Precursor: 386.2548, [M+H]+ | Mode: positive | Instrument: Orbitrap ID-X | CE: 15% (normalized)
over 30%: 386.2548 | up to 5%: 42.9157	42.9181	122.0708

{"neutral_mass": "385.2478", "formula": "C21H31N5O2", "groups": "imide; tertiary amine; piperazine; pyrimidine", "smiles": "C1CN(CCCCN2C(=O)CC3(CCCC3)CC2=O)CCN1c1ncccn1", "name": "buspirone"}
